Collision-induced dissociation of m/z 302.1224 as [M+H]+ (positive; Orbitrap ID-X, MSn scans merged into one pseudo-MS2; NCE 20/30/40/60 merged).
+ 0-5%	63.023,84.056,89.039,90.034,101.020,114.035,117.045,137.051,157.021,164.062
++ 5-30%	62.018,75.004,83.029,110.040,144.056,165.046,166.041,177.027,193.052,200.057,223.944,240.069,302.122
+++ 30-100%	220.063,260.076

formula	C12H14F3N5O
fragments	260.076 C9H9F3N5O+; 220.063 C9H7FN5O+; 177.027 C6H4F3N2O+
neutral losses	C3H6 (propene) to 260.076
smiles	CC(C)n1cc(NC(=O)c2c(C(F)(F)F)n[nH]c2C)cn1
